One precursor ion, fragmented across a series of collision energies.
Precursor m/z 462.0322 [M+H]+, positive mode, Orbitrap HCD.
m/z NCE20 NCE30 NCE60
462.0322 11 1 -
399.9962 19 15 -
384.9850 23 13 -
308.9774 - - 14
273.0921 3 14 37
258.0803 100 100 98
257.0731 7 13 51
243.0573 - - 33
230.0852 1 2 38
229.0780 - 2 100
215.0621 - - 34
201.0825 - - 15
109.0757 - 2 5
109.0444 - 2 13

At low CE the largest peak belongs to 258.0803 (C14H11FN2O2+); by high CE, 229.0780 (C13H10FN2O+) is largest.
Fragmentation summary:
399.9962 C14H12FIN3O2+; 384.9850 C14H11FIN2O2+; 258.0803 C14H11FN2O2+; 257.0731 C14H10FN2O2+; 230.0852 C13H11FN2O+; 229.0780 C13H10FN2O+; 201.0825 C12H10FN2+
Empirical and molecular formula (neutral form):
C16H17FIN3O4
Which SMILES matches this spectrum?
C(O)CONC(=O)c1cc(C)c(=O)n(C)c1Nc1ccc(I)cc1F
